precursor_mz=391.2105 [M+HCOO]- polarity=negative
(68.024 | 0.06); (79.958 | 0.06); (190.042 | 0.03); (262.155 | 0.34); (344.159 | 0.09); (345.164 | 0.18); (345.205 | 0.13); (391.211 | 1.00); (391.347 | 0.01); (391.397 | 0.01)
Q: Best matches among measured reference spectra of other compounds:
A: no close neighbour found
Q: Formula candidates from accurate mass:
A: C17H26N6O2 (+1.7 ppm), C22H28F2O (+4.3 ppm), C11H28F2N6O4 (-4.9 ppm), C25H27F (+7.6 ppm); 29 CHNOPSFCl formulas within 10 ppm
Q: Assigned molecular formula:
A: C17H26N6O2
Q: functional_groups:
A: amide, alcohol, piperidine, pyrazole
Q: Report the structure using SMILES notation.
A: Cc1c(C(=O)N2CCCC(O)(Cn3ccnn3)C2)cnn1CC(C)C
Q: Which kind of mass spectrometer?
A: Bruker timsTOF Pro 2
Q: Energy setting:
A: stepped 20/40/60 eV
Q: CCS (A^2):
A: 191.1
